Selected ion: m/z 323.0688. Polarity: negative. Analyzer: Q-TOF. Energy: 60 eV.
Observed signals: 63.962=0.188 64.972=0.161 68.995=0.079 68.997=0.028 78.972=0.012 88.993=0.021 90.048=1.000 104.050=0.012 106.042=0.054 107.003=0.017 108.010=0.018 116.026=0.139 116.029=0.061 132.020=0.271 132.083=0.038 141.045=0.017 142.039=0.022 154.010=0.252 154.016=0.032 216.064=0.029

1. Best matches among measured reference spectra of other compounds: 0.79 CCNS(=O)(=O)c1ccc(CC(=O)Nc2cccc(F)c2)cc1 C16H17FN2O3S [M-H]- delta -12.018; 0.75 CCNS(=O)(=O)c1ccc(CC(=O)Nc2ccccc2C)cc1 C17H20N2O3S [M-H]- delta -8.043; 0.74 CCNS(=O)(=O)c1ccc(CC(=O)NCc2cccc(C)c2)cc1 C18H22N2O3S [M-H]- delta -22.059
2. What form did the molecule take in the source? [M-H]-
3. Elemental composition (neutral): C12H15F3N2O3S
4. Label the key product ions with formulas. 90.048 C7H6-; 64.972 HO2S-; 63.962 O2S-
5. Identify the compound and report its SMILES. CCNS(=O)(=O)c1ccc(CC(=O)NCC(F)(F)F)cc1
